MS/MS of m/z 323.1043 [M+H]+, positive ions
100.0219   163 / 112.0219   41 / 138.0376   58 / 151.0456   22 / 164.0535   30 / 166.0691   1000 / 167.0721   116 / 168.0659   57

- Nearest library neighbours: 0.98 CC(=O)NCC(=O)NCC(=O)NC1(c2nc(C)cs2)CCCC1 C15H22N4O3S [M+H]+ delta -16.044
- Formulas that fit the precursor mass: C13H17F3N2O2S (+2.3 ppm), C14H20ClFO5 (-4.1 ppm), C7H20ClFN6O3S (-6.2 ppm); 71 CHNOPSFCl formulas within 10 ppm
- Best-fit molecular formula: C13H17F3N2O2S
- Main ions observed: 166.0691 C9H12NS+, 138.0376 C7H8NS+, 112.0219 C5H6NS+, 100.0219 C4H6NS+
- Can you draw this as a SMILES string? Cc1csc(C2(NC(=O)COCC(F)(F)F)CCCC2)n1
- Known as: N-[1-(4-methyl-1,3-thiazol-2-yl)cyclopentyl]-2-(2,2,2-trifluoroethoxy)acetamide
- Instrument: Bruker timsTOF Pro 2
- Energy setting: 40 eV
- CCS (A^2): 165.7
